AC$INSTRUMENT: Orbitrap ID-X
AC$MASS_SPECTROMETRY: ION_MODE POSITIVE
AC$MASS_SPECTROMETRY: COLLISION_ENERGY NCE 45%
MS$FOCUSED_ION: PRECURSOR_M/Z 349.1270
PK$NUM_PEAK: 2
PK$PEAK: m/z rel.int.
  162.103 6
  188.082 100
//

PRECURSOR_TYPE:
[M+H]+
Which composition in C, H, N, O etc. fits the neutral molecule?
C17H15F3N4O
From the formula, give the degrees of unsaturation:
11
Annotated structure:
Cc1nc2cc(NC(=O)Nc3cccc(C(F)(F)F)c3)ccc2n1C
